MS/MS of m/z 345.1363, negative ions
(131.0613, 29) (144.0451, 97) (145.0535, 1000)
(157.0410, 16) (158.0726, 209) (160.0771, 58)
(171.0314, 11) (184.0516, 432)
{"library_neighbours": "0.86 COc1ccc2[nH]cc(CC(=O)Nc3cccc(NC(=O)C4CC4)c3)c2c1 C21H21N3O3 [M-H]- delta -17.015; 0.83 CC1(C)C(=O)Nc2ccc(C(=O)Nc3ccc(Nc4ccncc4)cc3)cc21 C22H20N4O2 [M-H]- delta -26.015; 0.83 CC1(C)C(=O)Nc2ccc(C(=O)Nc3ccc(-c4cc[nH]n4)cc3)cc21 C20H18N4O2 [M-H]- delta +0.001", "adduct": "[M-H]-", "neutral_mass": "346.1430", "formula": "C20H18N4O2", "rdbe": "14", "smiles": "COc1cccc2[nH]cc(CC(=O)Nc3cccc(-c4cn[nH]c4)c3)c12", "instrument": "Bruker timsTOF Pro 2", "collision_energy": "40 eV", "ccs": "184.8"}
